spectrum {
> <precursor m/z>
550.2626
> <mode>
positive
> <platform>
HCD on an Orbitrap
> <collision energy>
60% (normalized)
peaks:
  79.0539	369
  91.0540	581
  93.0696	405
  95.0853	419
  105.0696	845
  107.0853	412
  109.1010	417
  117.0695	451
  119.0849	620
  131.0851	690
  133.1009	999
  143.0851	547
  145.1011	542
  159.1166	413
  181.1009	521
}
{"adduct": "[M+NH4]+", "formula": "C28H36O10", "rdbe": "11", "class": "Lipids and lipid-like molecules > Prenol lipids > Terpene lactones", "groups": "carboxylic acid, ester, lactone", "smiles": "C=C1CCC2C(C)(COC(=O)CCC(=O)O)C(OC(=O)CCC(=O)O)CCC2(C)C1C=CC1=CCOC1=O", "name": "Dehydroandrographolide succinate"}
